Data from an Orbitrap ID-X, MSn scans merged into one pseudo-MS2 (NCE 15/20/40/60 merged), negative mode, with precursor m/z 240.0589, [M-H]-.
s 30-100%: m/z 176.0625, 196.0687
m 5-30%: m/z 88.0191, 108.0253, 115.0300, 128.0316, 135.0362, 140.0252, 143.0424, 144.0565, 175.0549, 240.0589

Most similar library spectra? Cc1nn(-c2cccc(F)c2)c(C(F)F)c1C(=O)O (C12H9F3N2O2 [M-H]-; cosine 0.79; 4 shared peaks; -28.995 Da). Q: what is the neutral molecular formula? C10H9F2N3O2. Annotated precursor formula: C10H8F2N3O2-. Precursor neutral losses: CO2 (carbon dioxide) to 196.0687. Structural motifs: carboxylic acid, pyridine, pyrazole. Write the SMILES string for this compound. n1c(C)c2ccc(C(F)F)nc2n1CC(=O)O.
